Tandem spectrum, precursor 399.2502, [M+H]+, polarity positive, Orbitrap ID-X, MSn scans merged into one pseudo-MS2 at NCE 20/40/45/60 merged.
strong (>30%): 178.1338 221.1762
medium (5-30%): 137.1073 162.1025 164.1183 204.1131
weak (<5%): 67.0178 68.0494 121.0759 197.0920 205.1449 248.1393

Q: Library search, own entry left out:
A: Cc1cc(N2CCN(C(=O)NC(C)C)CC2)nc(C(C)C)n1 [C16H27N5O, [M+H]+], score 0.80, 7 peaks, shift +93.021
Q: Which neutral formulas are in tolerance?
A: C17H35FN2O7 (+0.2 ppm), C21H30N6O2 (-0.3 ppm), C16H33F3N6S (-2.6 ppm), C18H31FN6O3 (-3.1 ppm), C19H35N4O3P (-4.4 ppm); 28 CHNOPSFCl formulas within 5 ppm
Q: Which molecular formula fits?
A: C21H30N6O2
Q: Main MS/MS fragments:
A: 221.1762 C12H21N4+, 178.1338 C10H16N3+, 164.1183 C9H14N3+, 162.1025 C9H12N3+, 137.1073 C8H13N2+
Q: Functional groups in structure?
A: amide, piperazine, pyrazole, pyrimidine
Q: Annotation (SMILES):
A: N1(c2cc(C)nc(C(C)C)n2)CCN(C(=O)c2n[nH]c3c2CC(C)OC3C)CC1
